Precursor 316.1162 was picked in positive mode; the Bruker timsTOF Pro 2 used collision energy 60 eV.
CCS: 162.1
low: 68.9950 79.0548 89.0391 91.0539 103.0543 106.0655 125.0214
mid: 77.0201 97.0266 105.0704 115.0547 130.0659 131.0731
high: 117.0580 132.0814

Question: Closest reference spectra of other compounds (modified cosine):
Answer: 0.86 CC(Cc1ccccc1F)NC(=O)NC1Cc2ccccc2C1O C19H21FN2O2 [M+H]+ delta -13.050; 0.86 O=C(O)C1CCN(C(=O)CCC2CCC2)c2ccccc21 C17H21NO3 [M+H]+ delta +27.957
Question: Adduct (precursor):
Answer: [M+H]+
Question: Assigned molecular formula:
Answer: C15H16F3NO3
Question: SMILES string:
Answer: COC(=O)C1CCN(C(=O)CCC(F)(F)F)c2ccccc21
